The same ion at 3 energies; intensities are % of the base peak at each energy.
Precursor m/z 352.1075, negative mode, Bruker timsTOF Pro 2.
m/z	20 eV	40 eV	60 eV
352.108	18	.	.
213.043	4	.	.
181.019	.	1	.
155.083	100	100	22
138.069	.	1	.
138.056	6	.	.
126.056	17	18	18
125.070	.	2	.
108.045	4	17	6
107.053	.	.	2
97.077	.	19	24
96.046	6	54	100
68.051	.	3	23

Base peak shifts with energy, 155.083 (C7H11N2O2-) first, then 96.046 (C5H6NO-) at the top of the ramp.
1. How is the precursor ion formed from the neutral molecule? [M-H]-
2. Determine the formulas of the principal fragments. 155.083 C7H11N2O2-, 126.056 C6H8NO2-, 108.045 C6H6NO-, 97.077 C5H9N2-, 96.046 C5H6NO-, 68.051 C4H6N-
3. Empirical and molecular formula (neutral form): C16H20ClN3O4
4. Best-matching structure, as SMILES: C(=O)(NCc1cc(Cl)ccc1OC)N1CCC2(CC1)NC(=O)CO2
